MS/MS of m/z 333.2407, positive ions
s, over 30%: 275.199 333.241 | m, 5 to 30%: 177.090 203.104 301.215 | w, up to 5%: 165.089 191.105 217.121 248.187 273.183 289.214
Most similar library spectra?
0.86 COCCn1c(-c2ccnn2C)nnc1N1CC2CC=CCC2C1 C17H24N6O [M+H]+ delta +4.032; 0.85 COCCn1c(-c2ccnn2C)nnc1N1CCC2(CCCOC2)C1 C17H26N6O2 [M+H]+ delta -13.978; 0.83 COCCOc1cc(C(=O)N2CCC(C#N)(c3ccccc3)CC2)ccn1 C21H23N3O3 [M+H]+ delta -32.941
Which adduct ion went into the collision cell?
[M+H]+
Candidate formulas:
C19H31F3O (+2.2 ppm), C17H28N6O (+2.9 ppm), C22H30F2 (+5.6 ppm), C12H28F4N6 (+6.8 ppm); 14 CHNOPSFCl formulas within 10 ppm
Write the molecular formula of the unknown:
C17H28N6O
Composition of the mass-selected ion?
C17H29N6O+
Annotated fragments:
301.215 C16H25N6+; 275.199 C14H23N6+; 177.090 C7H9N6+
Inferred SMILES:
COCCn1c(-c2ccnn2C)nnc1N1CCCC(C)(C)CC1
MS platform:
Bruker timsTOF Pro 2
Which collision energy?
40 eV
Collision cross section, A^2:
179.6
